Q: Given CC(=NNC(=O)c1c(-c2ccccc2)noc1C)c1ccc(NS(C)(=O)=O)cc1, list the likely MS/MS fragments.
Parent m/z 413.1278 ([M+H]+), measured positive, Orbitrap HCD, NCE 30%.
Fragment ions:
118.0649 2 C8H8N+
132.0681 31 C8H8N2+
144.0442 100 C9H6NO+
160.0755 12 C10H10NO+
176.0819 13 C9H10N3O+
186.0550 28 C11H8NO2+
196.0427 40 C9H10NO2S+
211.0537 92 C9H11N2O2S+
218.0928 11
334.1430 2 C19H18N4O2+
371.1176 5 C18H19N4O3S+
413.1285 26 C20H21N4O4S+
